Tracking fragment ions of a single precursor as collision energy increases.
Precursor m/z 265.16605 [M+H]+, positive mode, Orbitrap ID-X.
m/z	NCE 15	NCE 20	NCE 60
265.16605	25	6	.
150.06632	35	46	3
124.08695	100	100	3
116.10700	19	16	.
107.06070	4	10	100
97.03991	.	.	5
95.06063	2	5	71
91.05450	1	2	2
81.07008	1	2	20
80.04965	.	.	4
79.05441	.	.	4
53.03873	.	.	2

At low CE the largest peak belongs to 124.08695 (C6H10N3+); by high CE, 107.06070 (C6H7N2+) is largest.
- List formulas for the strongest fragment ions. 150.06632 C7H8N3O+; 124.08695 C6H10N3+; 116.10700 C6H14NO+; 107.06070 C6H7N2+; 95.06063 C5H7N2+; 81.07008 C6H9+
- MolecularFormula: C13H20N4O2
- Canonical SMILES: O=C(NCCc1cnccn1)NC1CCC(O)CC1
